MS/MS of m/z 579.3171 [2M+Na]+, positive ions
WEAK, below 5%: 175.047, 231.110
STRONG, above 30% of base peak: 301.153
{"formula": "C15H22N2O3", "smiles": "CC(C)(C)n1nc(C(=O)OC2CCOC2)cc1C1CC1", "name": "(3S)-oxolan-3-yl 1-tert-butyl-5-cyclopropyl-1H-pyrazole-3-carboxylate", "instrument": "Bruker timsTOF Pro 2", "collision_energy": "40 eV", "ccs": "250.9"}
